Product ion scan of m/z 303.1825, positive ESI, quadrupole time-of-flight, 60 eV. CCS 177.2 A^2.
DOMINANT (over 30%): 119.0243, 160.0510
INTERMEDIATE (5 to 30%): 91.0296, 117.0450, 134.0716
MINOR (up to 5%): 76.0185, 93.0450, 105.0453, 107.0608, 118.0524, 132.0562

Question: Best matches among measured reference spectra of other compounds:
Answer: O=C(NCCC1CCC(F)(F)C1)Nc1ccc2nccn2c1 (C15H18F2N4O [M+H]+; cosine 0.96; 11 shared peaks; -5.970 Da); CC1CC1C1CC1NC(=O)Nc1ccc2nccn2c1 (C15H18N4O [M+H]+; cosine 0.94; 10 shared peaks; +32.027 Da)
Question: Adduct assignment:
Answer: [M+H]+
Question: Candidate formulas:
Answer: C15H27ClN2O2 (-2.9 ppm), C16H22N4O2 (+3.1 ppm), C16H30OS2 (+4.7 ppm); 17 CHNOPSFCl formulas within 10 ppm
Question: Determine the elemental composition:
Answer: C16H22N4O2
Question: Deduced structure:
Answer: O=C(NCCC1CCCCC1O)Nc1ccc2nccn2c1
Question: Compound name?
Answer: rac-1-{2-[(1R,2R)-2-hydroxycyclohexyl]ethyl}-3-{imidazo[1,2-a]pyridin-6-yl}urea
